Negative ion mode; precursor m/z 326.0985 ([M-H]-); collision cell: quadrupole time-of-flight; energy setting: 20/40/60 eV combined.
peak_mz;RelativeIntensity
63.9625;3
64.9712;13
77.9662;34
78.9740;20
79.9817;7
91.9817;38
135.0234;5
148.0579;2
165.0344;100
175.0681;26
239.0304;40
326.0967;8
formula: C14H18FN3O3S
smiles: C(CNS(=O)(=O)N1CCOCC1)c1c[nH]c2cc(F)ccc12
